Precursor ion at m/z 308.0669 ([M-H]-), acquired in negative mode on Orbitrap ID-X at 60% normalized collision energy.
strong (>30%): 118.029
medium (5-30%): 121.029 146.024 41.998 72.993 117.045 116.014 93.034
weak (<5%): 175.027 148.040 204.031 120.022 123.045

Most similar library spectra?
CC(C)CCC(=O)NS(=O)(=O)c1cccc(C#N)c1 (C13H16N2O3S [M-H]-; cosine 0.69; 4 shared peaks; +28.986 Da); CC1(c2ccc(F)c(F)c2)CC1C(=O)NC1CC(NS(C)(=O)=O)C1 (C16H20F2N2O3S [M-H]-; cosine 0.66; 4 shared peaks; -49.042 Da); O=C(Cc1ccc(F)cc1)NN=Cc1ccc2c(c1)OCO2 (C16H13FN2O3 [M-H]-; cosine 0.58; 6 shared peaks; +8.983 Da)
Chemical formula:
C16H11N3O4
Structure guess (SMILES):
O=C(Nc1cc(-c2ccccn2)no1)c1ccc2c(c1)OCO2
Exam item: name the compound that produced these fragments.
N-[3-(PYRIDIN-2-YL)-1,2-OXAZOL-5-YL]-2H-1,3-BENZODIOXOLE-5-CARBOXAMIDE
